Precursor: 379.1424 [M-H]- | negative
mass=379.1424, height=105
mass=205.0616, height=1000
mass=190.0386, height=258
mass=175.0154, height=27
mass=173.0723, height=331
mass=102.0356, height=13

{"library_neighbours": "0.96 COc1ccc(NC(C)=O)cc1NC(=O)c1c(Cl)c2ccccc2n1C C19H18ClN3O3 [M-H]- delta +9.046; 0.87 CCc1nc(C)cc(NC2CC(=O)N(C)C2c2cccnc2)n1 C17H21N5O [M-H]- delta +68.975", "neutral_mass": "380.1485", "candidate_formulas": "C20H20N4O4 (+3.2 ppm), C12H21F5N4O4 (+3.6 ppm), C15H18F2N8O2 (-6.3 ppm), C12H27F3N4O2S2 (-8.1 ppm); 107 CHNOPSFCl formulas within 10 ppm", "formula": "C20H20N4O4", "fragments": "205.0616 C10H9N2O3-, 173.0723 C10H9N2O-", "smiles": "COc1ccc(NC(C)=O)cc1NC(=O)Cc1nn(C)c(=O)c2ccccc12", "instrument": "Bruker timsTOF Pro 2", "collision_energy": "20 eV", "ccs": "193.2"}
